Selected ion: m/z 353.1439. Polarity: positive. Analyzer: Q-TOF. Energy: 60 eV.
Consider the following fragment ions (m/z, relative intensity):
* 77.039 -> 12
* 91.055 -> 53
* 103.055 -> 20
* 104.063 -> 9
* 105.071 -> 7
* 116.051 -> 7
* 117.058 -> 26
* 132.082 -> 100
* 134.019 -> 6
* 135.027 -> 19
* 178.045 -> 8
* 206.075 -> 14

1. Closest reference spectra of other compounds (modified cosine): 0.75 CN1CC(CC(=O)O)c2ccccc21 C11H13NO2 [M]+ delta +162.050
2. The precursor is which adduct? [M+H]+
3. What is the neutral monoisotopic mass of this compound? 352.1358
4. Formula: C19H20N4OS
5. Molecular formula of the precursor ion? C19H21N4OS+
6. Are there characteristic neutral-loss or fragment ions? 91.055 = benzyl/tropylium; 77.039 = phenyl
7. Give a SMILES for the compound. c1cc(-c2nnc(SC(Cc3ccccc3)C(N)=O)[nH]2)ccc1CC
